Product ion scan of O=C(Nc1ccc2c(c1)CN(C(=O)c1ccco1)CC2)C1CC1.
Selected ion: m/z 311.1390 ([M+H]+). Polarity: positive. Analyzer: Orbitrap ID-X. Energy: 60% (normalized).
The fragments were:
strong (>30%): 95.012 [C5H3O2+]
medium (5-30%): 69.033 [C4H5O+] 120.081 [C8H10N+] 132.080 [C9H10N+]
weak (<5%): 175.087 [C10H11N2O+]
